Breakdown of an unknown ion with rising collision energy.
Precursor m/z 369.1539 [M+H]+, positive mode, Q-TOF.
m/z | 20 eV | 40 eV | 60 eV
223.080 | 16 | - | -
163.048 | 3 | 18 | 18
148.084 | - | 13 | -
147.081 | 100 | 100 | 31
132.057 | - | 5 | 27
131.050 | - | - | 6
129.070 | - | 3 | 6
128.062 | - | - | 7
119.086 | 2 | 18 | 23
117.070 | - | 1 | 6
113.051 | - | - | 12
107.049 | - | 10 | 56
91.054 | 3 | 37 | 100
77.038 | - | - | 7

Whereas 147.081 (C10H11O+) is the most intense fragment under gentle conditions, 91.054 (C7H7+) prevails under harsh ones.
Q: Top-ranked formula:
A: C17H19F3N4O2
Q: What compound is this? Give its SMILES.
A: Cn1cc(C(NC(=O)NC2CCCOc3ccccc32)C(F)(F)F)cn1
